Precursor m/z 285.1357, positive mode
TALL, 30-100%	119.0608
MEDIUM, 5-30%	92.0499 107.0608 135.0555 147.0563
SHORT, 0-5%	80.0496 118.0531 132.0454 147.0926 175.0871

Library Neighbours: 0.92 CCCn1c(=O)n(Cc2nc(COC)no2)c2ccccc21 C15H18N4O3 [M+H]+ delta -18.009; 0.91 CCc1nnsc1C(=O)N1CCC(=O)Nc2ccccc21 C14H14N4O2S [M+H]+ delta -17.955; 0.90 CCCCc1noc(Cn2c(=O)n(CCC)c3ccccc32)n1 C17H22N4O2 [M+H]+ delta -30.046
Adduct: [M+H]+
Formula: C15H16N4O2
Smiles: CCn1c(=O)n(Cc2nc(C3CC3)no2)c2ccccc21
Instrument: Bruker timsTOF Pro 2
Collision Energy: 60 eV
